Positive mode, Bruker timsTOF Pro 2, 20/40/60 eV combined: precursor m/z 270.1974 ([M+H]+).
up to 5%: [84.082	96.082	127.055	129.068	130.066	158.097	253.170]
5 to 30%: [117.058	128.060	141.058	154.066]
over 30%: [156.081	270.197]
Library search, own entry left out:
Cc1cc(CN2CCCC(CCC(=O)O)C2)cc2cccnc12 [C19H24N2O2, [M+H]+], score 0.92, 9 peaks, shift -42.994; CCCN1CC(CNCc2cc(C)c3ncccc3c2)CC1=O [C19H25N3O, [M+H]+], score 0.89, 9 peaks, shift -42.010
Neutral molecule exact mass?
269.1892
Candidate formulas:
C14H24FN3O (-0.8 ppm), C16H28ClN (-3.4 ppm), C17H23N3 (+3.4 ppm), C11H25F2N3O2 (-5.1 ppm), C14H27N3S (-9.1 ppm); 6 CHNOPSFCl formulas within 10 ppm
Chemical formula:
C17H23N3
Index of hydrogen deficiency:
8
Moieties:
primary amine, tertiary amine, benzene ring, pyridine, pyrrolidine
Suggested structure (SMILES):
Cc1cc(CN2CC(C)C(CN)C2)cc2cccnc12
